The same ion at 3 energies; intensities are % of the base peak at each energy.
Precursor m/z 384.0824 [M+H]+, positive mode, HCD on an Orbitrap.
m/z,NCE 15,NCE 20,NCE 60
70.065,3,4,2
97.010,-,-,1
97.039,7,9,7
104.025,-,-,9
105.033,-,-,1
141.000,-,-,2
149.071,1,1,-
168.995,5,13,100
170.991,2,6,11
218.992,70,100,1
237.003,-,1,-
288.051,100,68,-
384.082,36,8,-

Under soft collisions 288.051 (C12H12F2NO3S+) leads; under hard collisions 168.995 (C7H5O3S+) leads.
Formula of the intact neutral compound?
C16H15F2N3O4S
Suggested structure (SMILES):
N1(C(=O)c2ccccc2S(=O)(=O)C(F)F)CCC(Oc2cccnn2)C1
